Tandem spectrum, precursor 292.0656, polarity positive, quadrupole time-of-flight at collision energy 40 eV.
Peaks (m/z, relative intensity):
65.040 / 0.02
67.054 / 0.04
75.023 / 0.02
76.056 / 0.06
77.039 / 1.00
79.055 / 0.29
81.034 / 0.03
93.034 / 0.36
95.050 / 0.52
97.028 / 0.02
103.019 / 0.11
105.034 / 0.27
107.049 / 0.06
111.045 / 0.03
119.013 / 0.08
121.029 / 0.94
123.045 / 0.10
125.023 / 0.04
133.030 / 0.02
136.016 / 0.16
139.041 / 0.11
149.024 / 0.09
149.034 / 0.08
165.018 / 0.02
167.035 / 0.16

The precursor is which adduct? [M+H]+
Formulas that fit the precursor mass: C8H15F2NO6S (-1.7 ppm), C6H13Cl2F2N7 (+2.0 ppm), C11H14FNO5S (+2.2 ppm), C9H11F2N5O2S (-6.3 ppm), C9H14ClN5O2S (+9.1 ppm); 46 CHNOPSFCl formulas within 10 ppm
What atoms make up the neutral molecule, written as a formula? C11H14FNO5S
Assign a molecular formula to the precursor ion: C11H15FNO5S+
Formula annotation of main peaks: 105.034 C7H5O+; 95.050 C6H7O+; 93.034 C6H5O+; 79.055 C6H7+; 77.039 C6H5+
Q: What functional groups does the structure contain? carboxylic acid; methoxy; sulfonamide; benzene ring
Enter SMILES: COc1cc(C(=O)O)ccc1S(=O)(=O)N(C)CCF
Name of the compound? 4-[(2-fluoroethyl)(methyl)sulfamoyl]-3-methoxybenzoic acid
